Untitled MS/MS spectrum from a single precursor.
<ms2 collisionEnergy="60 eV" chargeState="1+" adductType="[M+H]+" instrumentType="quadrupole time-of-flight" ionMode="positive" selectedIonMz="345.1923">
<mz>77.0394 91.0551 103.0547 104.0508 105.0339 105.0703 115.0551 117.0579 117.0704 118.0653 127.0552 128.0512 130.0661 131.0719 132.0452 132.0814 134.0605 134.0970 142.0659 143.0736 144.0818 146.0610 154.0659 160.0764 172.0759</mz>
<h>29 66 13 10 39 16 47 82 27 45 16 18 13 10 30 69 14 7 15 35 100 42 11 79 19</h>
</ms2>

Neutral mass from [M+H]+: 345.1923 - 1.0073 = 344.1850 Da.
Accurate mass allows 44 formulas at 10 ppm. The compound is C18H24N4O3 (+0.5 ppm, 9 rings plus double bonds).
Explaining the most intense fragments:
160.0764 C10H10NO+, loss of C8H15N3O2
146.0610 C9H8NO+, loss of C9H17N3O2
144.0818 C10H10N+, loss of C8H15N3O3
143.0736 C10H9N+, loss of C8H16N3O3
132.0814 C9H10N+, loss of C9H15N3O3
118.0653 C8H8N+, loss of C10H17N3O3
117.0579 C8H7N+, loss of C10H18N3O3
115.0551 C9H7+, loss of C9H18N4O3
105.0339 C7H5O+, loss of C11H20N4O2; benzoyl
Assign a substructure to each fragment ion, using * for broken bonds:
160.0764 *c1ccccc1N1CCOCC1
105.0339 *C(=O)c1ccccc1*
Compound: (3aR,7aS)-1-methyl-5-[2-(morpholin-4-yl)benzoyl]-octahydro-1H-imidazo[4,5-c]pyridin-2-one. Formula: C18H24N4O3. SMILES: CN1C(=O)NC2CN(C(=O)c3ccccc3N3CCOCC3)CCC21.
